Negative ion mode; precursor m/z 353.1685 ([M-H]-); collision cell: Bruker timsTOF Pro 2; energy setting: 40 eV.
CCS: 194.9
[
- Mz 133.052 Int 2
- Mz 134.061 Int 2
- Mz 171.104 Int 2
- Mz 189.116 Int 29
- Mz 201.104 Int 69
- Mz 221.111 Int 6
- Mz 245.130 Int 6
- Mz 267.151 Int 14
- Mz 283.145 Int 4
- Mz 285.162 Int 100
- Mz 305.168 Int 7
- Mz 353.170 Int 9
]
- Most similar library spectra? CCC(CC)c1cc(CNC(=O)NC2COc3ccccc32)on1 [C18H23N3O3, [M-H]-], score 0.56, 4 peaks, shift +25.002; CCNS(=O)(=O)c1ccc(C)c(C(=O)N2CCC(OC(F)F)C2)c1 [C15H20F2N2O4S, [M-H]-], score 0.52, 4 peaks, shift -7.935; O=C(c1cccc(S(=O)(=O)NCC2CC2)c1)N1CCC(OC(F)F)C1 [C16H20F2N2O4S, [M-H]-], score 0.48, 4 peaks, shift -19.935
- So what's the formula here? C18H24F2N2O3
- Which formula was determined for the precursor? C18H23F2N2O3-
- Write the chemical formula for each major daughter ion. 283.145 C17H19N2O2-; 267.151 C17H19N2O-; 245.130 C14H17N2O2-; 201.104 C12H13N2O-; 189.116 C12H15NO-
- Give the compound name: N-{4-[(3S)-3-(difluoromethoxy)pyrrolidine-1-carbonyl]-2-methylphenyl}-3-methylbutanamide
- Predicted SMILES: Cc1cc(C(=O)N2CCC(OC(F)F)C2)ccc1NC(=O)CC(C)C
